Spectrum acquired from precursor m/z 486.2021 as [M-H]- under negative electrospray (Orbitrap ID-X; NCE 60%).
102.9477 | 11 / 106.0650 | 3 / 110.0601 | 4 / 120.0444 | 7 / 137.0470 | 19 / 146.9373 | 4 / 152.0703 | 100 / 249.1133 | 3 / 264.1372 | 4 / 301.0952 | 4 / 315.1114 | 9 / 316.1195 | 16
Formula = C28H29N3O5
Fragments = 152.0703 C8H10NO2-; 120.0444 C7H6NO-; 110.0601 C6H8NO-; 106.0650 C7H8N-
Groups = ester, lactam, ketone, methoxy, benzene ring, pyridine
Smiles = COC(=O)c1[nH]c(C)c(C(O)=C2C(=O)C(=O)N(Cc3cccnc3)C2c2ccc(C(C)C)cc2)c1C
